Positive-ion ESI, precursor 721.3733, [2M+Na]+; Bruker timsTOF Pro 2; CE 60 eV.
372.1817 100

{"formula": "C17H24FN5O2"}
